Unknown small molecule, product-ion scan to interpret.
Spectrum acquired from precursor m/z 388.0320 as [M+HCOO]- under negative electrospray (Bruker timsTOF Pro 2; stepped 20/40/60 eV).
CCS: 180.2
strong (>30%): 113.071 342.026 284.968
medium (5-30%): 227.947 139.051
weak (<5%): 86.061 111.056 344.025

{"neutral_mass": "343.0332", "precursor_ion": "C14H16BrFN3O4-", "fragments": "342.026 C13H14BrFN3O2-; 284.968 C10H7BrFN2O2-; 227.947 C8H4BrFNO-; 139.051 C6H7N2O2-; 113.071 C5H9N2O-", "neutral_losses": "CH2O2 (formic acid from the adduct) to 342.026", "formula": "C13H15BrFN3O2", "rdbe": "7", "groups": "amide; urea; benzene ring; aryl fluoride; aryl bromide", "smiles": "C=CCNC(=O)CNC(=O)NCc1cc(F)cc(Br)c1", "name": "2-({[(3-bromo-5-fluorophenyl)methyl]carbamoyl}amino)-N-(prop-2-en-1-yl)acetamide"}
